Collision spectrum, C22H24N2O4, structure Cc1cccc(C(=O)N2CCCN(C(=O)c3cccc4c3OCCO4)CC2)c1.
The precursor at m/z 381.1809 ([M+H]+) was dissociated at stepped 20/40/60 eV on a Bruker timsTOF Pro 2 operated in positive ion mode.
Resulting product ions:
-----
79.054;22,
91.054;39,
107.013;121,
107.050;37,
119.049;62,
135.045;29,
163.040;999,
381.181;166
-----
Ion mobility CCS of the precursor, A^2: 187.3
